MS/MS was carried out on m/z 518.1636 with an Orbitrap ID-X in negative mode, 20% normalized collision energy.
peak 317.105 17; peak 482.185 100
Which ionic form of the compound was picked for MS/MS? [M+Cl]-
MolecularFormula: C24H29N5O4S
What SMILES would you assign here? CCOC(=O)c1ccc(NC(=O)CSc2cc(N3CCC(C(=O)NC4CC4)CC3)ncn2)cc1
Identify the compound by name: ETHYL 4-[2-({6-[4-(CYCLOPROPYLCARBAMOYL)PIPERIDIN-1-YL]PYRIMIDIN-4-YL}SULFANYL)ACETAMIDO]BENZOATE
